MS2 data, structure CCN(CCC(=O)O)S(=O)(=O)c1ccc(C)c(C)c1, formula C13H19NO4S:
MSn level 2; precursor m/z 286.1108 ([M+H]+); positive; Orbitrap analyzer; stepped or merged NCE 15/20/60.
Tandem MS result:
{"mz": [226.0895,105.0696,169.0317,123.0801,79.0539,103.0539,95.0488,58.0649,207.9690,286.1082], "intensity": [100,54,22,20,17,9,6,5,4,3], "label": ["C11H16NO2S+","C8H9+","C8H9O2S+","","","C8H7+","","C3H8N+","",""]}
